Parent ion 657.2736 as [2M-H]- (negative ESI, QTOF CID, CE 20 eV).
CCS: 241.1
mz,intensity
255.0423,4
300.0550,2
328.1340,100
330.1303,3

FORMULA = C14H23N3O4S
